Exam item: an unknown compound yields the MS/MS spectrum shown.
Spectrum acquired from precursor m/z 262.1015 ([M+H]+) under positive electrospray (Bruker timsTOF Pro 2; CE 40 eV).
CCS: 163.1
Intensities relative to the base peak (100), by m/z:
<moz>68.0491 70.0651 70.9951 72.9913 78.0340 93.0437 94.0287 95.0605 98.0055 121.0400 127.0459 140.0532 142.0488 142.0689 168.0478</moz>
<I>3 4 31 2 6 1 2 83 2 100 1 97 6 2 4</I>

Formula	C13H15N3OS
Smiles	CC(C)c1nc(CC(=O)Nc2cccnc2)cs1
